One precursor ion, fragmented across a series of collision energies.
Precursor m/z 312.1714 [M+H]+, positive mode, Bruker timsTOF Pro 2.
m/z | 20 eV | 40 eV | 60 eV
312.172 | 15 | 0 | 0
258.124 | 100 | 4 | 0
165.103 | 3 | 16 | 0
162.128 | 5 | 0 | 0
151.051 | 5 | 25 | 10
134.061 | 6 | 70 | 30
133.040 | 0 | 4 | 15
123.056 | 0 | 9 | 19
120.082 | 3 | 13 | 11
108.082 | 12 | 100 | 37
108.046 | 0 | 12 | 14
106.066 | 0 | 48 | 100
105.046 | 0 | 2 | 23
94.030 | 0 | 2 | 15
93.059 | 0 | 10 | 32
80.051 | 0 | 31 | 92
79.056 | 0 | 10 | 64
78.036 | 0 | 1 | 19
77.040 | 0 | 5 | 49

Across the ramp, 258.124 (C14H16N3O2+) is the base peak at the low end and 106.066 (C7H8N+) at the high end.
What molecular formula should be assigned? C18H21N3O2
Propose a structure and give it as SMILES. O=C(NCc1ccnc(OCC2CC2)c1)c1cccn1C1CC1
